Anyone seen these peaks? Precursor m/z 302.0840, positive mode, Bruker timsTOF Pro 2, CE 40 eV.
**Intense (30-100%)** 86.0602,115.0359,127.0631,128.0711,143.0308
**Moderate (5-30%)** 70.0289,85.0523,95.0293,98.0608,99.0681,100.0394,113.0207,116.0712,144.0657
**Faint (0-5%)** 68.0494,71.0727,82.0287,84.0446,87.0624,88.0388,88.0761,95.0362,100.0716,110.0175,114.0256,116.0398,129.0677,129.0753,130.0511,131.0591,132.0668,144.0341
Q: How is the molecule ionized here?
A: [M+H]+
Q: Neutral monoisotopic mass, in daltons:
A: 301.0762
Q: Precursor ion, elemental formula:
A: C13H14F2NO5+
Q: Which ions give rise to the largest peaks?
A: 143.0308 C7H5F2O+, 128.0711 C6H10NO2+, 127.0631 C6H9NO2+, 115.0359 C6H5F2+, 86.0602 C4H8NO+
Q: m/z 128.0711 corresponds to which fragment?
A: C6H10NO2+
Q: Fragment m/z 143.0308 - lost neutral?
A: C6H9NO4
Q: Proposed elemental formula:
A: C13H13F2NO5
Q: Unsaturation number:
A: 7
Q: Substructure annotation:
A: carboxylic acid, amide, benzene ring, morpholine, aryl fluoride
Q: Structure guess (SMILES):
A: O=C(O)C1CN(C(=O)COc2ccc(F)cc2F)CCO1
